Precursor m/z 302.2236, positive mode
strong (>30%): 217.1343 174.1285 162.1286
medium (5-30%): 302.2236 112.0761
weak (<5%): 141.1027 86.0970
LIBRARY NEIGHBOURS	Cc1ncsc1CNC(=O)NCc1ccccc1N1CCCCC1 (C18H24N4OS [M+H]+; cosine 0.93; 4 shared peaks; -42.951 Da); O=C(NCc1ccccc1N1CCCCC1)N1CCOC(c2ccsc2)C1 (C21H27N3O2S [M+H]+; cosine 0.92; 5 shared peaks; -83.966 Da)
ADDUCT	[M+H]+
NEUTRAL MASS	301.2154
FORMULA	C18H27N3O
PRECURSOR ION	C18H28N3O+
NAME	3-cyclobutyl-3-methyl-1-{[4-methyl-2-(pyrrolidin-1-yl)phenyl]methyl}urea
SMILES	C1CC(N(C)C(=O)NCc2ccc(C)cc2N2CCCC2)C1
INSTRUMENT	Bruker timsTOF Pro 2
COLLISION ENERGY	20 eV
CCS	176.6
